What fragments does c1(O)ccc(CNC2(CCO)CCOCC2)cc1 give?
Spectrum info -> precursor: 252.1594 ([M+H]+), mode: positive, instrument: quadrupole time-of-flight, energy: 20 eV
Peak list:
# >30%
146.118 [C7H16NO2+] / 107.049 [C7H7O+]
# 5-30%
252.160 [C14H22NO3+] / 111.081 [C7H11O+] / 93.070 [C7H9+]
# <5%
99.081 [C6H11O+] / 81.070 [C6H9+] / 77.039 [C6H5+]
